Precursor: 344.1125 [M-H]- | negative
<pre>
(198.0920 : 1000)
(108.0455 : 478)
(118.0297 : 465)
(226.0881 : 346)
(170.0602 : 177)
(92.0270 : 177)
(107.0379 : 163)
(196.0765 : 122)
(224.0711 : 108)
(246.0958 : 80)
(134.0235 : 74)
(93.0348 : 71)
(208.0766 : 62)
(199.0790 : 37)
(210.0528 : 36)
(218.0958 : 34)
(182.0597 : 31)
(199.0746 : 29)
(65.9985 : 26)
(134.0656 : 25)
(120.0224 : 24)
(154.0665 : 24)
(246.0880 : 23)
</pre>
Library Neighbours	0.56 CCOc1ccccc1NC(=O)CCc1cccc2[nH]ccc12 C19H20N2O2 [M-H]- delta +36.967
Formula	C16H18F3NO4
Fragments	198.0920 C13H12NO-, 170.0602 C11H8NO-, 118.0297 C7H4NO-, 108.0455 C6H6NO-, 92.0270 C6H4O-
Smiles	O(CC(=O)O)c1cccc(NC(=O)C2CCCCC2C(F)(F)F)c1
Instrument	Bruker timsTOF Pro 2
Collision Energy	60 eV
Ccs	184.6
